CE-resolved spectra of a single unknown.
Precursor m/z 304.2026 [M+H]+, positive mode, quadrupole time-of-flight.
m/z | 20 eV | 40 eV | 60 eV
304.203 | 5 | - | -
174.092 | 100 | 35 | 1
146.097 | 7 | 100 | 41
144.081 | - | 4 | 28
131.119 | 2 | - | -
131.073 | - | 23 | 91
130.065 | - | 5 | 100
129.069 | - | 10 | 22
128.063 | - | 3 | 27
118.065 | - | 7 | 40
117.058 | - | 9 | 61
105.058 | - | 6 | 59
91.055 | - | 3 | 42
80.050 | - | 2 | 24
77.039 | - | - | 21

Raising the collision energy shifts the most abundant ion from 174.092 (C11H12NO+) to 130.065 (C9H8N+).
formula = C17H25N3O2
smiles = CN(C)C1CN(C(=O)c2cc(C3CC3)[nH]c2C2CC2)CC1O
